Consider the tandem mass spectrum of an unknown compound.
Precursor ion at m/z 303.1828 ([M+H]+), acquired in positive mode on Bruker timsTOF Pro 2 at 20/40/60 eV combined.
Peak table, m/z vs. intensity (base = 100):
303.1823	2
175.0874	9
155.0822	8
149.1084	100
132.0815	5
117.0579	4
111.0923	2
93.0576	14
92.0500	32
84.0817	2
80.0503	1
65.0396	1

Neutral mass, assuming [M+H]+: 303.1828 - 1.0073 = 302.1755 Da.
Filtering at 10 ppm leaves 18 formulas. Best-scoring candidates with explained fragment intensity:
C13H23FN4O3 +0.3 ppm, 91%
C16H22N4O2 +4.1 ppm, 98%
C21H22N2 -9.2 ppm, 89%
C9H19FN10O +9.2 ppm, 95%
Alternative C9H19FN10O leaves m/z 155.0822 unexplained; C16H22N4O2 annotates it as C7H11N2O2+.
Looks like C16H22N4O2 is the answer: fragments fit, +4.1 ppm, RDBE 8.
Reading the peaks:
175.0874 C10H11N2O+, loss of C6H12N2O
155.0822 C7H11N2O2+, loss of C9H12N2
149.1084 C9H13N2+, loss of C7H10N2O2
132.0815 C9H10N+, loss of C7H13N3O2
117.0579 C8H7N+, loss of C8H16N3O2
93.0576 C6H7N+, loss of C10H16N3O2
92.0500 C6H6N+, loss of C10H17N3O2
Solution: 3-cyclopropyl-1-(2-oxoazepan-3-yl)-3-[(pyridin-2-yl)methyl]urea (C16H22N4O2), SMILES c1ccnc(CN(C(=O)NC2CCCCNC2=O)C2CC2)c1.
